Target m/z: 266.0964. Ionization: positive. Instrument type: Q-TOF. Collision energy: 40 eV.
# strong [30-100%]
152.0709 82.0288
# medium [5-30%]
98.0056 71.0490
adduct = [M+H]+
fragments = 152.0709 C8H10NO2+; 98.0056 C4H4NS+; 82.0288 C4H4NO+
formula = C12H15N3O2S
rdbe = 7
smiles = Cc1noc(C(C)C)c1C(=O)NCc1nccs1
